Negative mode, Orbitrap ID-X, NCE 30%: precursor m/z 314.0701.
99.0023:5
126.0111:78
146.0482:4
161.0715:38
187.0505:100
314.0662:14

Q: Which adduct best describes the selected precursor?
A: [M-H]-
Q: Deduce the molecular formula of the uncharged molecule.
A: C16H14ClN3O2
Q: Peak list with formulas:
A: 187.0505 C10H7N2O2-, 161.0715 C9H9N2O-, 126.0111 C6H5ClN-
Q: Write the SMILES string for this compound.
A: O=C(Nc1cccc(Cl)c1)Nc1ccc2c(c1)CC(=O)N2C
